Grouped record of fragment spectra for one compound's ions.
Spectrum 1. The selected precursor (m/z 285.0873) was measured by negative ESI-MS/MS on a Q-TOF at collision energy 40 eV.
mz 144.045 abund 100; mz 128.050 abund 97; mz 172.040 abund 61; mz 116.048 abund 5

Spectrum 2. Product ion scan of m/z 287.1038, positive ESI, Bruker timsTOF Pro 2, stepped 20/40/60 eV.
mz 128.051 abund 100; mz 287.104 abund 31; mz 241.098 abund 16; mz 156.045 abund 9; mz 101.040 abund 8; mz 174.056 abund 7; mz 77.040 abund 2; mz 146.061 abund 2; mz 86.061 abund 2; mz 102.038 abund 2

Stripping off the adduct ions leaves 286.0946 from 285.0873 as [M-H]-; 286.0965 from 287.1038 as [M+H]+.
1. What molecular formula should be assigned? C15H14N2O4
2. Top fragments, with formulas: from the [M+H]+ precursor, 241.098 C14H13N2O2+, 156.045 C10H6NO+, 128.051 C9H6N+
3. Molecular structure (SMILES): O=C(O)C1COCCN1C(=O)c1nccc2ccccc12
